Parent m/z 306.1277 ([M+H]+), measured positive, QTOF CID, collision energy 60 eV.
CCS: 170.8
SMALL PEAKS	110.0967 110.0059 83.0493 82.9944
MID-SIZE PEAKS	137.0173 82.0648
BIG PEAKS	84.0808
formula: C15H19N3O2S
smiles: c1cc(-c2noc(CN(CC3CCOC3)C3CC3)n2)cs1
